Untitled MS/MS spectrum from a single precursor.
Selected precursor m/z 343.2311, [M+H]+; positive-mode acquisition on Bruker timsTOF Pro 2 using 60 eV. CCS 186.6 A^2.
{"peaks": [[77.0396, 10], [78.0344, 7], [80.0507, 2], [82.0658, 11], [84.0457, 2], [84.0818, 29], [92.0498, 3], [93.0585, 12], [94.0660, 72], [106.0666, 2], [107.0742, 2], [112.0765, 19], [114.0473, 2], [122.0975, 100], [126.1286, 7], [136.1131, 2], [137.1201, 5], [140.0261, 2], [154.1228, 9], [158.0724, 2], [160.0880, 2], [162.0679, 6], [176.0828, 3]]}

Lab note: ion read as [M+H]+, so M = 343.2311 - 1.0073 = 342.2238 Da.
Formula: C17H28F2N4O, +2.1 ppm, RDBE 5 (one of 19 candidates at 10 ppm).
Can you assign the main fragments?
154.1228 C9H16NO+, loss of C8H13F2N3
126.1286 C8H16N+, loss of C9H13F2N3O
112.0765 C6H10NO+, loss of C11H19F2N3
84.0818 C5H10N+, loss of C12H19F2N3O; tetrahydropyridinium (piperidine type)
82.0658 C5H8N+, loss of C12H21F2N3O
Likely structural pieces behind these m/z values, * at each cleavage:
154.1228 *C(=O)C1CCN(C(C)C)CC1
126.1286 *C1CCN(C(C)C)CC1
112.0765 *C(=O)C1CCN(*)CC1
82.0658 *C1CCN(*)CC1
Candidate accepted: CC(C)Cn1cc(NC(=O)C2CCN(C(C)C)CC2)c(C(F)F)n1, C17H28F2N4O.
